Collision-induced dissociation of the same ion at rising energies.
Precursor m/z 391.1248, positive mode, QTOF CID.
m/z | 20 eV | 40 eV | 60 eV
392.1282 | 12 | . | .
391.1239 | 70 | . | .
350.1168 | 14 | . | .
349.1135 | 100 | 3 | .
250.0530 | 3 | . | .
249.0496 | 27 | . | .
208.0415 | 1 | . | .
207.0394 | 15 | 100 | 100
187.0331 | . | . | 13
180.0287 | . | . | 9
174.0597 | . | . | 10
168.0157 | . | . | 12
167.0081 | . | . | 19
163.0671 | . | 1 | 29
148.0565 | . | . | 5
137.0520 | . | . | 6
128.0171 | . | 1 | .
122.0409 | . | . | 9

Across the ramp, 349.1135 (C16H18FN4O2S+) is the base peak at the low end and 207.0394 (C10H8FN2S+) at the high end.
- Which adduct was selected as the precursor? [M+H]+
- Fragmentation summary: 349.1135 C16H18FN4O2S+, 249.0496 C12H10FN2OS+, 207.0394 C10H8FN2S+
- Which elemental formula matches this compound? C18H19FN4O3S
- Can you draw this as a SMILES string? CC(=O)N(c1nc(Cn2c(C(C)(C)C)noc2=O)cs1)c1ccccc1F
